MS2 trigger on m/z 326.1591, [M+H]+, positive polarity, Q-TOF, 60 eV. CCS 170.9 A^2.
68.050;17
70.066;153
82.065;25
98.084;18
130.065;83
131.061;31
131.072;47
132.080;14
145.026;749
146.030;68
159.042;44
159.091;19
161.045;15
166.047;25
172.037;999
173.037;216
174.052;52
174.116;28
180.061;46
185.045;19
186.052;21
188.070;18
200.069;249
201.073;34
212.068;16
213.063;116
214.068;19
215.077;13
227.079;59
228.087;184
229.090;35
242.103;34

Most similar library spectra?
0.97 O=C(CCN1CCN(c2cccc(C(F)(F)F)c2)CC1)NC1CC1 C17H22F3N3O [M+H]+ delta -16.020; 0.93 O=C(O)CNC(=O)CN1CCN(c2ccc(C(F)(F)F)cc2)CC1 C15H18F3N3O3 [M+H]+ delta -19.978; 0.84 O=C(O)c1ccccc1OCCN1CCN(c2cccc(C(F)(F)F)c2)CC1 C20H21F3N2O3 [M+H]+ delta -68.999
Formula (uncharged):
C15H18F3N5
If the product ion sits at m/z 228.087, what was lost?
C4H8N3
Write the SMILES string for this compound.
FC(F)(F)c1ccc(N2CCN(Cc3nncn3C)CC2)cc1
